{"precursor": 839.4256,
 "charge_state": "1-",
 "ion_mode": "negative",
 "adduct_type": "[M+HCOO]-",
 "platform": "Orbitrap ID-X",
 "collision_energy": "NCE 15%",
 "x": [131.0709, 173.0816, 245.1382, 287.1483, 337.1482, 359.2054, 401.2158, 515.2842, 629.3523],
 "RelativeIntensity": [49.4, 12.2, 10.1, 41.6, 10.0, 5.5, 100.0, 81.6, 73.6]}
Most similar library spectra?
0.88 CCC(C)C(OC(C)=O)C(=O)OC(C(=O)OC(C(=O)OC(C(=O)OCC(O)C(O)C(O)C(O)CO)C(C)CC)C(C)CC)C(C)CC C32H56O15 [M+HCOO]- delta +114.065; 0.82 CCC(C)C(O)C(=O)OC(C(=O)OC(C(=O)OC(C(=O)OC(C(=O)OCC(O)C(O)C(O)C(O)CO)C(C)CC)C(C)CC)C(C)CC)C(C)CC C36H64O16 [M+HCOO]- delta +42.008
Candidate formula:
C38H66O17
Peak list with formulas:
629.3523 C32H53O12-, 515.2842 C26H43O10-, 401.2158 C20H33O8-, 287.1483 C14H23O6-, 131.0709 C6H11O3-
Structure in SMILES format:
CCC(C)C(OC(C)=O)C(=O)OC(C(=O)OC(C(=O)OC(C(=O)OC(C(=O)OCC(O)C(O)C(O)C(O)CO)C(C)CC)C(C)CC)C(C)CC)C(C)CC
